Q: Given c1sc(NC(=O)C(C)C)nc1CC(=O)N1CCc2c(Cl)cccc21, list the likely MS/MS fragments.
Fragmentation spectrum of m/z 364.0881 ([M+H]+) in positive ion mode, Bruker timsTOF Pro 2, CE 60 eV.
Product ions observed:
30-100%: 113.017 | 5-30%: 70.995; 86.006; 117.057; 118.067; 141.013; 154.042; 180.021 | 0-5%: 119.074; 152.027; 162.011
